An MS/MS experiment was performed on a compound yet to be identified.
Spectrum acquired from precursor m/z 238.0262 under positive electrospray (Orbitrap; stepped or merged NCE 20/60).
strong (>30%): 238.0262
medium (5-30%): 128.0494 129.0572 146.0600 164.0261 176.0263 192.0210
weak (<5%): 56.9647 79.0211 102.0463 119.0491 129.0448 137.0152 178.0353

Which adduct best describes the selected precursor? [M+H]+. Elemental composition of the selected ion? C11H9ClNO3+. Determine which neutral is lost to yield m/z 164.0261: C2H2O3. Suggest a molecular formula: C11H8ClNO3. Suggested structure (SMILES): Cn1cc(C(=O)O)c(=O)c2cc(Cl)ccc21.
